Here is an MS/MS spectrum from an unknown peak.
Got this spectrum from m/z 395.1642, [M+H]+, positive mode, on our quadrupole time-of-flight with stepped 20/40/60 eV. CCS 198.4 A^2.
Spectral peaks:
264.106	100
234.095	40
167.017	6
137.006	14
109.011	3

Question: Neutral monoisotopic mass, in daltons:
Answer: 394.1562
Question: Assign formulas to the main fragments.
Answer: 264.106 C14H18NO2S+, 234.095 C13H16NOS+, 167.017 C8H7O2S+, 137.006 C7H5OS+
Question: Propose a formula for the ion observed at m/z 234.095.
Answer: C13H16NOS+
Question: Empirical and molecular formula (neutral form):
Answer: C19H26N2O5S
Question: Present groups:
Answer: amide; carbamate; piperidine; morpholine; thiophene
Question: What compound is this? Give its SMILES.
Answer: O=C(OCC1CCCCN1C(=O)c1cc2c(s1)CCOC2)N1CCOCC1
Question: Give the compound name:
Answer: (1-{4H,6H,7H-thieno[3,2-c]pyran-2-carbonyl}piperidin-2-yl)methyl morpholine-4-carboxylate
